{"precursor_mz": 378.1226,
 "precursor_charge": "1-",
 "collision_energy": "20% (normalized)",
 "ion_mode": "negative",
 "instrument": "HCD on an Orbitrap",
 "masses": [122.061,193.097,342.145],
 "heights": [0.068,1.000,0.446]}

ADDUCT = [M+Cl]-
FORMULA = C18H21N3O4
PRECURSOR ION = C18H21ClN3O4-
FRAGMENTS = 342.145 C18H20N3O4-, 122.061 C7H8NO-
SMILES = CCOC(=O)c1cc(NC(=O)Nc2cccc(OC)c2)c(C)nc1C
